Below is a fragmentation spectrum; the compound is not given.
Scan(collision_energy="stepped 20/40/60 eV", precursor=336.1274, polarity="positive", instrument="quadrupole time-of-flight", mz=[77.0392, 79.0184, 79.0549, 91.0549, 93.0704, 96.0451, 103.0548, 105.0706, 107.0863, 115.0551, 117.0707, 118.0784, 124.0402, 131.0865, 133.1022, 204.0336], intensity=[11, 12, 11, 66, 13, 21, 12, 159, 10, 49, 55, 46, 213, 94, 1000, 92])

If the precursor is [M+H]+, then M = 336.1274 - 1.0073 = 335.1201 Da.
Taking C17H21NO4S from the 60 candidates at 10 ppm (+3.0 ppm error, RDBE 8).
Fragment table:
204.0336 C7H10NO4S+, loss of C10H12
133.1022 C10H13+, loss of C7H9NO4S
131.0865 C10H11+, loss of C7H11NO4S
124.0402 C6H6NO2+, loss of C11H16O2S
117.0707 C9H9+, loss of C8H13NO4S
105.0706 C8H9+, loss of C9H13NO4S
91.0549 C7H7+, loss of C10H15NO4S; benzyl/tropylium
Annotated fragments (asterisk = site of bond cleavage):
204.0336 *NC(=O)c1ccc(CS(C)(=O)=O)o1
133.1022 *C(C)c1cc(C)cc(C)c1
131.0865 *C(C)c1cc(C)cc(C)c1
124.0402 *Cc1ccc(C(=O)N*)o1
So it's Cc1cc(C)cc(C(C)NC(=O)c2ccc(CS(C)(=O)=O)o2)c1, which fits C17H21NO4S.
